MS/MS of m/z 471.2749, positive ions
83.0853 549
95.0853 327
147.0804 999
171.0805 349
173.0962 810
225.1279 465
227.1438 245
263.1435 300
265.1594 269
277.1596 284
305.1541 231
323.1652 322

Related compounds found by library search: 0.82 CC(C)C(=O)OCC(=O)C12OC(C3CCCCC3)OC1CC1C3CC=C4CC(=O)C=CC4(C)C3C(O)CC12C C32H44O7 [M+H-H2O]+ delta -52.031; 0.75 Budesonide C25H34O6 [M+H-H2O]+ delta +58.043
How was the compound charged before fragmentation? [M+H]+
Formula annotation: C28H38O6
Assigned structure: CC12C=CC(=O)C=C1CCC1C2C(O)CC2(C)C1CC1OC(C3CCCCC3)OC12C(=O)CO
Library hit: Desisobutyrylciclesonide
Which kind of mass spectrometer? Orbitrap ID-X
Energy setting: NCE 30%
